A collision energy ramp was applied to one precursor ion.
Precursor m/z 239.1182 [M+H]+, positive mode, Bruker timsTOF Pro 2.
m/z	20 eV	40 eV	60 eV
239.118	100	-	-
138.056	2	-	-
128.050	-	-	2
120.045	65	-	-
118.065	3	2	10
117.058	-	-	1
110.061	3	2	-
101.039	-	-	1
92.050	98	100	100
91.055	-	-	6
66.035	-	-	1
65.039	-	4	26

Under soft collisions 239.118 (C15H15N2O+) leads; under hard collisions 92.050 (C6H6N+) leads.
Composition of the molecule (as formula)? C15H14N2O
What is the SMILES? Cc1cccc(C(=O)N2CCc3ccccc32)n1
